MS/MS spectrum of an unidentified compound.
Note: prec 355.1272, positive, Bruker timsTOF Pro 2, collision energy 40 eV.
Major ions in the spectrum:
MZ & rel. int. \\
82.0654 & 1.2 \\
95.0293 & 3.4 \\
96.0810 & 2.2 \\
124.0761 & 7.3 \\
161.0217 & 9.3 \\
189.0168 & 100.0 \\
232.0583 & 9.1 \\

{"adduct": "[M+H]+", "formula": "C17H17F3N2O3", "smiles": "Cn1cccc1C1COCCN1C(=O)c1cccc(OC(F)(F)F)c1", "name": "3-(1-methyl-1H-pyrrol-2-yl)-4-[3-(trifluoromethoxy)benzoyl]morpholine"}
